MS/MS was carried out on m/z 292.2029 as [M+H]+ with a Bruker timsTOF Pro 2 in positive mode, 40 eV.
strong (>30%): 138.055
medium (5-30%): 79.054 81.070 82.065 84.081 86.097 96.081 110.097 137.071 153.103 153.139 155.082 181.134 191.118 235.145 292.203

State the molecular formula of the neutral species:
C16H25N3O2
Please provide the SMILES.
C(C)N1CCC2CCC(C1)N2C(=O)c1cc(C(C)C)on1
